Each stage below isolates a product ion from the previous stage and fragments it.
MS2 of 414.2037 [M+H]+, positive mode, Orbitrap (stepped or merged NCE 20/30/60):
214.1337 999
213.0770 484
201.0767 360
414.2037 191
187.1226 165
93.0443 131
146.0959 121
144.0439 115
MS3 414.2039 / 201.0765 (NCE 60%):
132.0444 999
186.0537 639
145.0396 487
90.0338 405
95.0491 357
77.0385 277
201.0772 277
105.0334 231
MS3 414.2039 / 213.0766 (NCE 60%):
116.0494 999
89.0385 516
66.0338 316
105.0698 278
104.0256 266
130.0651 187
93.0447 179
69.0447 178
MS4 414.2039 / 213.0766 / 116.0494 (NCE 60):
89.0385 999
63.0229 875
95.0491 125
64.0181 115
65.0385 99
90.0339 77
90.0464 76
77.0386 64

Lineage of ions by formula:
C23H24N7O+, minus C13H15N3 gives C10H9N4O+
C23H24N7O+, minus C12H15N3 gives C11H9N4O+
What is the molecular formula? C23H23N7O. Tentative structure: n1nc2n(C)c(=O)c3ccccc3n2c1CNc1cnn(-c2cc(C)ccc2C)c1C.
